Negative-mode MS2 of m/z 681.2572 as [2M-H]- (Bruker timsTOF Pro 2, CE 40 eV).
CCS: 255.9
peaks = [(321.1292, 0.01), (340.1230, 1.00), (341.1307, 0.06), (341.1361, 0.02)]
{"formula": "C17H19N5OS", "precursor_ion": "C34H37N10O2S2-"}
